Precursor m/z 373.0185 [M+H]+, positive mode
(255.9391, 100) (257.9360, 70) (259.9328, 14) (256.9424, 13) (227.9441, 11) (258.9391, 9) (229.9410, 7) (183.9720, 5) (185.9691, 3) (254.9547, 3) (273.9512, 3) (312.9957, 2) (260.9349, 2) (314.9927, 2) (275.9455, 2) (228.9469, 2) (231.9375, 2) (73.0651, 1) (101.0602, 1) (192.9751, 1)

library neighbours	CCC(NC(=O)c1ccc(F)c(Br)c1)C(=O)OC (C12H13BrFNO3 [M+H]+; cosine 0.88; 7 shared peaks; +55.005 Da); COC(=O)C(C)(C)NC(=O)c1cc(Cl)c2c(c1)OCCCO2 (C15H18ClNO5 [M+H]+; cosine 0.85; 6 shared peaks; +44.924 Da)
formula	C15H14Cl2N2O3S
fragments	255.9391 C10H4Cl2NOS+; 227.9441 C9H4Cl2NS+
smiles	COC(=O)C(C)(C)NC(=O)c1csc(-c2ccc(Cl)cc2Cl)n1
instrument	Bruker timsTOF Pro 2
collision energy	40 eV
ccs	184.3
